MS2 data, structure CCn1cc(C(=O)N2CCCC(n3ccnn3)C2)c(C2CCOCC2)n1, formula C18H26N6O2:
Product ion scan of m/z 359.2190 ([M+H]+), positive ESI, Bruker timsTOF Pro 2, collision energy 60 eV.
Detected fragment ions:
80.0502 : 35 / 106.0661 : 52 / 107.0613 : 36 / 109.0408 : 38 / 109.0769 : 33 / 132.0690 : 27 / 133.0768 : 100 / 135.0561 : 49 / 135.0928 : 48 / 137.0715 : 41 /
161.1081 : 60 / 163.0876 : 62
Collision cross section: 180.4
